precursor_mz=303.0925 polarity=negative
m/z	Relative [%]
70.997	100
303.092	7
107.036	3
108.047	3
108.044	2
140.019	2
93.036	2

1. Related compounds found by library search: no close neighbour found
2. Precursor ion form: [M-H]-
3. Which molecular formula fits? C14H16N4O2S
4. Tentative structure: c1cccc(O)c1N1CCN(C(=O)c2snnc2C)CC1
5. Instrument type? Bruker timsTOF Pro 2
6. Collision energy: stepped 20/40/60 eV
7. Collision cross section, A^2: 170.5
